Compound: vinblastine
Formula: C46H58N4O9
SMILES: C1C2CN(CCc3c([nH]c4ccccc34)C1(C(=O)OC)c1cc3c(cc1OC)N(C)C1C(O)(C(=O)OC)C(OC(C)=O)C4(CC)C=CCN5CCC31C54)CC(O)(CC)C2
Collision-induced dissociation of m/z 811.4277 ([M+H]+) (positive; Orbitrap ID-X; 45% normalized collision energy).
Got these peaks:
mid-size peaks (5 to 30%): 136.1116 [C9H14N+] 140.1065 154.1221 [C9H16NO+] 164.1067 [C10H14NO+] 188.1067 [C12H14NO+] 202.1224 [C13H16NO+]
big peaks (over 30%): 110.0959 [C7H12N+] 122.0960 [C8H12N+] 124.1115 [C8H14N+] 144.0803 [C10H10N+] 224.1278 [C12H18NO3+] 225.1384 [C15H17N2+]
